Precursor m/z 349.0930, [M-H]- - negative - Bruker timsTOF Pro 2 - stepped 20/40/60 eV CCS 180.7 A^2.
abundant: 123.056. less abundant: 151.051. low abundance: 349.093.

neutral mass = 350.0991
candidate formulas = C10H24ClN2O7P (-2.0 ppm), C11H19FN6O2S2 (+2.2 ppm), C16H13F3N4O2 (+3.5 ppm), C12H19ClF4N2O3 (-5.0 ppm); 104 CHNOPSFCl formulas within 10 ppm
formula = C16H13F3N4O2
fragments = 123.056 C6H7N2O-
smiles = Cc1ncn(Cc2nc(-c3cccc(C(F)(F)F)c3)no2)c(=O)c1C
